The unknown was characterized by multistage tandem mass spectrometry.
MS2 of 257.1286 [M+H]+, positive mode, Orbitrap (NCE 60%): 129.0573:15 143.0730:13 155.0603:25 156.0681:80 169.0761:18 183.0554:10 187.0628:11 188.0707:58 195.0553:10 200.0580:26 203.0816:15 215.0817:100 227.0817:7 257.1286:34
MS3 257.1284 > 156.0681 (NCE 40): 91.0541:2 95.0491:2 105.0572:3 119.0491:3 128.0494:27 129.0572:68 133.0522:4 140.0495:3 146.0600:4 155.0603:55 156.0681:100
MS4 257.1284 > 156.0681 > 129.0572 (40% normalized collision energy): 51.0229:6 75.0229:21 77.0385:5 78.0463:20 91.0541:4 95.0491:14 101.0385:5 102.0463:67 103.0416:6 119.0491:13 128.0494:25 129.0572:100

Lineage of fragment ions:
C15H17N2O2+ -(C5H9O2)-> C10H8N2+ -(CHN)-> C9H7N+
Question: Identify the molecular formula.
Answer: C15H16N2O2
Question: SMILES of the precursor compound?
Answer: COC(=O)c1ccc2nccc(N3CCCC3)c2c1
